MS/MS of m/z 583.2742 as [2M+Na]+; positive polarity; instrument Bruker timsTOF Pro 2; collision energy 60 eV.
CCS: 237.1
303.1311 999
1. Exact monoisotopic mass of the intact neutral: 280.1423
2. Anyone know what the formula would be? C14H20N2O4
3. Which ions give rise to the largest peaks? 303.1311 C14H20N2NaO4+
